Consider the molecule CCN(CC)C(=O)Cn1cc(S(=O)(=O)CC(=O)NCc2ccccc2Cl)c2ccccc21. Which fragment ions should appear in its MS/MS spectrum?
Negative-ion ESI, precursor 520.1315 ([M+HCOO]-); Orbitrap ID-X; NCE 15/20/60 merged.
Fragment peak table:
44.9978[67], 63.9623[121], 78.9858[530], 128.0508[53], 142.0664[381], 144.0456[104], 192.0127[544], 194.0284[81], 208.0438[74], 307.1111[999], 474.1254[364]
